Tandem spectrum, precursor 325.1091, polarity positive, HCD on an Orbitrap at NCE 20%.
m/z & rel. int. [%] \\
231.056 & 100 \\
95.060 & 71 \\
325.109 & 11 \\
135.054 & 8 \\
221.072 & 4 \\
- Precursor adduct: [M+H]+
- What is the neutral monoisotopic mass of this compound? 324.1023
- Give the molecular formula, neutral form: C17H13FN4O2
- Product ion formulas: 231.056 C12H8FN2O2+
- SMILES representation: O=C(Cn1cnc(-c2ccc(F)cc2)cc1=O)Nc1ccccn1
